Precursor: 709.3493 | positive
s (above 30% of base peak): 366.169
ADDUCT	[2M+Na]+
FORMULA	C21H21N5
PRECURSOR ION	C42H42N10Na+
INSTRUMENT	Bruker timsTOF Pro 2
COLLISION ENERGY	20/40/60 eV combined
CCS	278.9
